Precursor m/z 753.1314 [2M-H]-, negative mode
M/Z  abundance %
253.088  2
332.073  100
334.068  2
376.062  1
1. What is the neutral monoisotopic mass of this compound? 377.0700
2. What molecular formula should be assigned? C15H20ClNO6S
3. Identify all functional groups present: carboxylic acid; methoxy; sulfonamide; benzene ring; piperidine; aryl chloride
4. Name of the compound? 2-[1-(2-chloro-4,5-dimethoxybenzenesulfonyl)piperidin-2-yl]acetic acid
5. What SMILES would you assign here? COc1cc(Cl)c(S(=O)(=O)N2CCCCC2CC(=O)O)cc1OC
6. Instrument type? Bruker timsTOF Pro 2
7. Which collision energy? 60 eV
8. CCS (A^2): 246.8
